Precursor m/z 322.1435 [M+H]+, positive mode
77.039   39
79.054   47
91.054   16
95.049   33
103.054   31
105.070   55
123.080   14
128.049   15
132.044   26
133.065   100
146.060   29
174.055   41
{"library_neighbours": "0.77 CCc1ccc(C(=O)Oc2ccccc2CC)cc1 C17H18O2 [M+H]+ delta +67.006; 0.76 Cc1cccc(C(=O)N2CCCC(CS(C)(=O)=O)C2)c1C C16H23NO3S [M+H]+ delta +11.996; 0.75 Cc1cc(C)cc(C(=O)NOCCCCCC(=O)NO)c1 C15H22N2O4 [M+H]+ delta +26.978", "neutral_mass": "321.1365", "formula": "C20H19NO3", "fragments": "174.055 C10H8NO2+, 146.060 C9H8NO+, 133.065 C9H9O+, 128.049 C9H6N+, 105.070 C8H9+, 103.054 C8H7+, 91.054 C7H7+, 77.039 C6H5+", "groups": "carboxylic acid; ketone; benzene ring; indole", "smiles": "Cc1ccc(C(=O)CC(C(=O)O)c2c[nH]c3ccccc23)c(C)c1", "name": "Auxinole", "instrument": "Orbitrap ID-X, MSn scans merged into one pseudo-MS2", "collision_energy": "merged NCE 15/20/40/60"}
